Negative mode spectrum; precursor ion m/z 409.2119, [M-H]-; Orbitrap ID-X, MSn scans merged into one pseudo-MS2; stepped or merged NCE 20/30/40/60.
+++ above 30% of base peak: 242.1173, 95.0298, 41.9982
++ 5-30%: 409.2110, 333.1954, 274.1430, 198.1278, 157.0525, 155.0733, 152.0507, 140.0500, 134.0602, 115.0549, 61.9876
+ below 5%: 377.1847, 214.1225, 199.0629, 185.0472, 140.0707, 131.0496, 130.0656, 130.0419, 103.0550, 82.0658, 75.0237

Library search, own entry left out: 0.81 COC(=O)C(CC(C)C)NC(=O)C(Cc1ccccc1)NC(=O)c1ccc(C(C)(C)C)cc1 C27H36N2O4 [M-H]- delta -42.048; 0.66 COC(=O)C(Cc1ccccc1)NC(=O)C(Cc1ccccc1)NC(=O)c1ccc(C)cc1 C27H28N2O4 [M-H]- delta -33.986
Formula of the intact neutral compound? C24H30N2O4
Which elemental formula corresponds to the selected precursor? C24H29N2O4-
Annotated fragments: 333.1954 C22H25N2O-, 274.1430 C16H20NO3-, 242.1173 C15H16NO2-, 198.1278 C14H16N-, 157.0525 C10H7NO-, 134.0602 C8H8NO-, 115.0549 C9H7-, 41.9982 CNO-
Motif-indicating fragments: 41.9982 = cyanate
In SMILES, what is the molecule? COC(=O)C(CC(C)C)NC(=O)C(Cc1ccccc1)NC(=O)c1ccc(C)cc1
